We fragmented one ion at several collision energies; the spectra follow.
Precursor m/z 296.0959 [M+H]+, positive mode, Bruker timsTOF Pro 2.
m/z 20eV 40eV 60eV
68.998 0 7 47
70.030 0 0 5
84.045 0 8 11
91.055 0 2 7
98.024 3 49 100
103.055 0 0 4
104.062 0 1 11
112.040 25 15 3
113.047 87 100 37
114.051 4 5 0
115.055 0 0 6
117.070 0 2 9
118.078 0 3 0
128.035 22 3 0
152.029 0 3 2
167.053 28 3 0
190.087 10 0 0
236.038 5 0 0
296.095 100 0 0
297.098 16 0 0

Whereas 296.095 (C14H18NO4S+) is the most intense fragment under gentle conditions, 98.024 (C4H4NO2+) prevails under harsh ones.
1. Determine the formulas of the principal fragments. 167.053 C9H11OS+, 113.047 C5H7NO2+, 112.040 C5H6NO2+, 104.062 C8H8+, 98.024 C4H4NO2+, 84.045 C4H6NO+, 68.998 C3HO2+
2. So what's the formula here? C14H17NO4S
3. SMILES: CC(C)c1ccc(S(=O)(=O)Cc2cc(OC)no2)cc1
4. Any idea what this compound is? 3-methoxy-5-{[4-(propan-2-yl)benzenesulfonyl]methyl}-1,2-oxazole
